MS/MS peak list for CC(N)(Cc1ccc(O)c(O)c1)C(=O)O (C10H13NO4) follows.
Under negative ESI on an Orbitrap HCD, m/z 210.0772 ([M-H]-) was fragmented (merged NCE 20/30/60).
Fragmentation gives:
{"msms": [[86.0243, 46], [108.0211, 3], [109.0291, 12], [122.0369, 44], [123.0447, 17], [148.0526, 9], [149.0604, 100], [154.0268, 2], [193.0500, 6], [210.0766, 62]]}
